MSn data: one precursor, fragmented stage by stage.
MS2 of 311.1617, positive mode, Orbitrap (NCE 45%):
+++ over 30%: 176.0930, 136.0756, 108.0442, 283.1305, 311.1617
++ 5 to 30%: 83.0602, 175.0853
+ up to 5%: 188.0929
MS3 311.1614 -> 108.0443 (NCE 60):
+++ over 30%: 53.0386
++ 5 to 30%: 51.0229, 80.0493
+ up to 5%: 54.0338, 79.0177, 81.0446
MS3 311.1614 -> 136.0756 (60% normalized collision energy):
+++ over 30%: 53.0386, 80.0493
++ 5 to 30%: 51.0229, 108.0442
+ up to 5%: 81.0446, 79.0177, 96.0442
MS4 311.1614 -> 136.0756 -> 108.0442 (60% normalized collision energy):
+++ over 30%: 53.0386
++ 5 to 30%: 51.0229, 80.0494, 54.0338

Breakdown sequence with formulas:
C16H19N6O+ -(C10H13N5)-> C6H6NO+
C16H19N6O+ -(C8H9N5)-> C8H10NO+ -(C2H4)-> C6H6NO+
- What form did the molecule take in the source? [M+H]+
- Elemental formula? C16H18N6O
- Compound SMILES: CCOc1ccc(CNc2cc(-n3ccnc3C)ncn2)cn1
